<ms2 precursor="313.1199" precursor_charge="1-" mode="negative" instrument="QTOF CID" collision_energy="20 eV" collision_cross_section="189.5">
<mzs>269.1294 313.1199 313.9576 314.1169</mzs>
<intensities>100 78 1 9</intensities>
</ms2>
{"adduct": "[M-H]-", "formula": "C17H18N2O4", "fragments": "269.1294 C16H17N2O2-", "smiles": "COc1ccc2nc(C(=O)N3CCCC(C(=O)O)C3)ccc2c1", "name": "1-(6-methoxyquinoline-2-carbonyl)piperidine-3-carboxylic acid"}
